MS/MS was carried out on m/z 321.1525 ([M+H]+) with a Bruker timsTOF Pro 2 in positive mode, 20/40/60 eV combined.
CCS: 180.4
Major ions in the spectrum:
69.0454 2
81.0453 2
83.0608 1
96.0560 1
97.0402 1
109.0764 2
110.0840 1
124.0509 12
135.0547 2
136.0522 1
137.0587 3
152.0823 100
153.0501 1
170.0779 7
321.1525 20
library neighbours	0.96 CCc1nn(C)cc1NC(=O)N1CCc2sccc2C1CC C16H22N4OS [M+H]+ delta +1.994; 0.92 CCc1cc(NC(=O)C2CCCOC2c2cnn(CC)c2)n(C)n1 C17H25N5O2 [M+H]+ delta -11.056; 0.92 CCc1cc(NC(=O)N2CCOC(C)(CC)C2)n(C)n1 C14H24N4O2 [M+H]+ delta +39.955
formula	C16H18F2N4O
smiles	CCc1nn(C)cc1NC(=O)N1CCc2c(F)ccc(F)c2C1
name	N-(3-ethyl-1-methyl-1H-pyrazol-4-yl)-5,8-difluoro-1,2,3,4-tetrahydroisoquinoline-2-carboxamide
